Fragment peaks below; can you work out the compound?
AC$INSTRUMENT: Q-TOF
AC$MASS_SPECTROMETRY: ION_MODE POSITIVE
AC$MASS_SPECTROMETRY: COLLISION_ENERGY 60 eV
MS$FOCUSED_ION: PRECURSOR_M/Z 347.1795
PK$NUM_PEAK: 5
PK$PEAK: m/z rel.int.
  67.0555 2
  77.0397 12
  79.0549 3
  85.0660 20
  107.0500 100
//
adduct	[M+H]+
neutral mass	346.1715
precursor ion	C19H27N2O2S+
fragments	107.0500 C7H7O+, 85.0660 C5H9O+, 77.0397 C6H5+
diagnostic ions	107.0500 = hydroxybenzyl; 77.0397 = phenyl
formula	C19H26N2O2S
rdbe	8
groups	tertiary amine; benzene ring; thiazole
name	[(5-ethyl-1,3-thiazol-2-yl)methyl](methyl)({4-[(oxolan-2-yl)methoxy]phenyl}methyl)amine
smiles	CCc1cnc(CN(C)Cc2ccc(OCC3CCCO3)cc2)s1
